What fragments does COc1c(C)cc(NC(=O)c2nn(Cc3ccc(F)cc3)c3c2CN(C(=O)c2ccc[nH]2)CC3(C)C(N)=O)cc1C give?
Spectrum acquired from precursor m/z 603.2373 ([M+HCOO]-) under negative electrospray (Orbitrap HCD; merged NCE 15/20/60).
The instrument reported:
66.0348=10 109.0407=8 134.0724=6 135.0690=9 162.0560=5 297.1347=28 514.2238=44 557.2298=100
